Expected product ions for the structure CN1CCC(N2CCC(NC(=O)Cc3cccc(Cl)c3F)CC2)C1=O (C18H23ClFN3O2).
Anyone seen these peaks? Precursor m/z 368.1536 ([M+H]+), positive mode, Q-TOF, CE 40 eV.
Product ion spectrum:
83.0735 [31]
99.0924 [234]
110.0972 [349]
127.0875 [1000]
143.0069 [75]
153.1397 [31]
179.1191 [44]
181.1347 [430]
240.0589 [185]
254.0748 [187]
297.1166 [715]
368.1538 [52]
Ion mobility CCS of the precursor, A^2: 185.4
